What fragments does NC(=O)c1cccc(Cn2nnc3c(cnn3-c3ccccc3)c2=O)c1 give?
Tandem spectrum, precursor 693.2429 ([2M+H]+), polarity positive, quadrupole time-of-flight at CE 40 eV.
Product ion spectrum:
134.0606|26(C8H8NO+) 274.0986|3 302.0936|8 330.0998|100(C18H12N5O2+) 347.1259|4(C18H15N6O2+)
Ion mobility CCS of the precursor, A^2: 253.2
